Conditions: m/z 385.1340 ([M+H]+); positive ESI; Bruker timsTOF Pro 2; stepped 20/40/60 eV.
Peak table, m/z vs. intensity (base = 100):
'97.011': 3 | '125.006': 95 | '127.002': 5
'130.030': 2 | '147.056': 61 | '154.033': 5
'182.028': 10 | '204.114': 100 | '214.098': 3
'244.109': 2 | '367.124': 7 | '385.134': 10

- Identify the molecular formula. C19H20N4O3S
- Annotation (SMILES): CCN(Cc1nc2ccccc2c(=O)[nH]1)C(=O)CNC(=O)c1ccc(C)s1
